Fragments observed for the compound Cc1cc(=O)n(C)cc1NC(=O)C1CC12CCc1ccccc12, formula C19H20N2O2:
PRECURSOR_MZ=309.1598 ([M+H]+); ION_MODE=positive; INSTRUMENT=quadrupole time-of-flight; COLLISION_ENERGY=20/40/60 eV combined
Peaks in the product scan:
80.049 3 C5H6N+, 94.066 5 C6H8N+, 95.061 6 C5H7N2+, 96.069 6 C5H8N2+, 115.056 3 C9H7+, 123.056 5 C6H7N2O+, 124.064 15 C6H8N2O+, 124.077 2 C7H10NO+, 128.063 12 C10H8+, 129.070 8 C10H9+, 138.080 18 C7H10N2O+, 139.087 51 C7H11N2O+, 140.072 4, 143.085 5 C11H11+, 153.070 5 C12H9+, 165.067 19 C8H9N2O2+, 174.129 2, 179.082 13 C9H11N2O2+, 193.098 5 C10H13N2O2+, 309.161 100 C19H21N2O2+
